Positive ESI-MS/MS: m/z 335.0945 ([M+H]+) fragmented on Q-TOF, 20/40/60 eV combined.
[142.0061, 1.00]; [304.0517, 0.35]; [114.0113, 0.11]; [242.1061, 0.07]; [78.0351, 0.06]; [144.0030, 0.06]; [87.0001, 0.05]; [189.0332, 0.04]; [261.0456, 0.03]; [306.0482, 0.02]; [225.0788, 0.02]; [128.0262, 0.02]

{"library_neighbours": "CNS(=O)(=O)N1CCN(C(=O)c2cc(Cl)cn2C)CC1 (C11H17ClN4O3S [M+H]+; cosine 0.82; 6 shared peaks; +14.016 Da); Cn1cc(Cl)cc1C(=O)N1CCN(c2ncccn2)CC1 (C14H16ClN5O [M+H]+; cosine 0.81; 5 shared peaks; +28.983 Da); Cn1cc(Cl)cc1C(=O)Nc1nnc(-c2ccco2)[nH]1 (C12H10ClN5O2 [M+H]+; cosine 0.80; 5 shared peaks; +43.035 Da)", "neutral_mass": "334.0866", "formula": "C12H19ClN4O3S", "precursor_ion": "C12H20ClN4O3S+", "fragments": "304.0517 C11H15ClN3O3S+, 242.1061 C11H17ClN3O+, 142.0061 C6H5ClNO+", "smiles": "CNS(=O)(=O)NC1CCN(C(=O)c2cc(Cl)cn2C)CC1"}
